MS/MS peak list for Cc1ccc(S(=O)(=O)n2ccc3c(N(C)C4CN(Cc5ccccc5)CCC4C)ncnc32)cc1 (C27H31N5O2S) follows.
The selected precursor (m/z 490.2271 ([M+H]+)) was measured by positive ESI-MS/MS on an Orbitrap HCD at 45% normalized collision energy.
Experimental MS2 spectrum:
91.054 (43, C7H7+), 96.081 (2, C6H10N+), 120.081 (2, C8H10N+), 173.082 (100, C9H9N4+), 174.090 (10, C9H10N4+), 188.143 (69, C13H18N+), 201.113 (9, C11H13N4+), 202.122 (2), 215.129 (9, C12H15N4+), 244.156 (7, C13H18N5+), 334.203 (3, C20H24N5+), 490.226 (14, C27H32N5O2S+)
